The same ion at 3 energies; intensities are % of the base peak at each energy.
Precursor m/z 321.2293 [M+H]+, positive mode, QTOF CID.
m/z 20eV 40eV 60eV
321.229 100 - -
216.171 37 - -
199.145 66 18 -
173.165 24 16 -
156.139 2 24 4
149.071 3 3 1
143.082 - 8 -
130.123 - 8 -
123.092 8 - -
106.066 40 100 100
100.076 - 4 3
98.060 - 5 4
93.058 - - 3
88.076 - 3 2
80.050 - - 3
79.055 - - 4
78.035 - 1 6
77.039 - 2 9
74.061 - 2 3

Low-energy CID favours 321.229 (C17H29N4O2+), whereas high-energy CID favours 106.066 (C7H8N+).
Main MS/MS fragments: 216.171 C10H22N3O2+; 199.145 C10H19N2O2+; 173.165 C9H21N2O+; 156.139 C9H18NO+; 106.066 C7H8N+
Q: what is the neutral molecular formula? C17H28N4O2
Translate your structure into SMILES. CC(C)CN1CCOC(CNC(=O)NCCc2ccncc2)C1
